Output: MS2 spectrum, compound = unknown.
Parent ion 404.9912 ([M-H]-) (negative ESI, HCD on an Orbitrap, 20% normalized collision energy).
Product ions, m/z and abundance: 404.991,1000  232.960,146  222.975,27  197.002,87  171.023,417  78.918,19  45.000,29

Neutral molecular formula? C17H15BrN2O3S
Groups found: amide, sulfonamide, benzene ring, aryl bromide
Annotation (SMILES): NS(=O)(=O)c1cccc(NC(=O)C2C3Cc4c(Br)cccc4C32)c1
